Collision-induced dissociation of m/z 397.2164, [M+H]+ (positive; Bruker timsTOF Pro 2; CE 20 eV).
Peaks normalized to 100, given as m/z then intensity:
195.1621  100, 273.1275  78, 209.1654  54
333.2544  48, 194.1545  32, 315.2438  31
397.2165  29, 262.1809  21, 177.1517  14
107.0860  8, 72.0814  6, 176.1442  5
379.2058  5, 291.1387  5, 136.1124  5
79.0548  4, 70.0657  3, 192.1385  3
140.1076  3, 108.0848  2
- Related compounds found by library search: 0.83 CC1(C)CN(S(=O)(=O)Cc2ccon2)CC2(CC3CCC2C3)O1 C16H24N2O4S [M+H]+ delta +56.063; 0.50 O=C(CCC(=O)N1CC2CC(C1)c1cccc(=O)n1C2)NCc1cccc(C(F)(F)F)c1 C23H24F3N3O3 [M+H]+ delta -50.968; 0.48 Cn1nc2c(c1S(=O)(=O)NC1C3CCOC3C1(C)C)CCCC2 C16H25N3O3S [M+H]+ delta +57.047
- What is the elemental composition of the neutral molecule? C20H32N2O4S
- Which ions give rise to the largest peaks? 195.1621 C12H21NO+, 194.1545 C12H20NO+, 177.1517 C12H19N+, 107.0860 C8H11+, 72.0814 C4H10N+
- Compute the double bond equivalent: 6
- Present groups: sulfonamide, morpholine
- Which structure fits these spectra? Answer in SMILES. C1CC2CC1CC21CN(S(=O)(=O)Cc2cc(C(C)(C)C)on2)CC(C)(C)O1
